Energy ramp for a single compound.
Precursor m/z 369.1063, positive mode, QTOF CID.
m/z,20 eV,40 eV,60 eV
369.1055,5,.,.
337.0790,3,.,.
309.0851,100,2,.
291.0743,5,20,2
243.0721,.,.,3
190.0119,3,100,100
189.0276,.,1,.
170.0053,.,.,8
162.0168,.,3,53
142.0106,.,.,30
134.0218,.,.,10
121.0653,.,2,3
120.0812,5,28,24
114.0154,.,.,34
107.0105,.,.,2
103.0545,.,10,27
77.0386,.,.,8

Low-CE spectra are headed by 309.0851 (C15H12F3N2O2+); high-CE spectra are headed by 190.0119 (C7H3F3NO2+).
By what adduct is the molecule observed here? [M+H]+. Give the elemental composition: C17H15F3N2O4. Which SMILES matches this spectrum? COC(=O)C(Cc1ccccc1)NC(=O)c1ccc(C(F)(F)F)[nH]c1=O.
